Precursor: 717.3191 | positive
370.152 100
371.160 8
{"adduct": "[2M+Na]+", "formula": "C21H21N3O2", "precursor_ion": "C42H42N6NaO4+", "instrument": "Bruker timsTOF Pro 2", "collision_energy": "20/40/60 eV combined", "ccs": "268.9"}
